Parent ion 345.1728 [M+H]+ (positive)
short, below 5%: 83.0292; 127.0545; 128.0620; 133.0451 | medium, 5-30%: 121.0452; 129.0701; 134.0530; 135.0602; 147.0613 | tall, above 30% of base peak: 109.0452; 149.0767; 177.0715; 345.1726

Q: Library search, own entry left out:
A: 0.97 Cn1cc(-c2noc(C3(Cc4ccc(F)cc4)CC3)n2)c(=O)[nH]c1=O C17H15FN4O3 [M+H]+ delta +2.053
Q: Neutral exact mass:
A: 344.1649
Q: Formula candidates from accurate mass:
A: C17H28O5S (-0.6 ppm), C18H21FN4O2 (+1.9 ppm), C17H25FO6 (+5.8 ppm), C14H17FN10 (+9.7 ppm); 56 CHNOPSFCl formulas within 10 ppm
Q: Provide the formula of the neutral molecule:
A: C18H21FN4O2
Q: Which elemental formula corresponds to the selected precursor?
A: C18H22FN4O2+
Q: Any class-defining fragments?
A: 109.0452 = fluorobenzyl
Q: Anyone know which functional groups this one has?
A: amide, benzene ring, piperidine, aryl fluoride
Q: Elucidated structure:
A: O=C(N1CCCC(c2nc(=O)[nH][nH]2)C1)C1(Cc2ccccc2F)CC1
Q: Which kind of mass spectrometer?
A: Bruker timsTOF Pro 2
Q: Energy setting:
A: stepped 20/40/60 eV
Q: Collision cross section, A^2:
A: 172.2
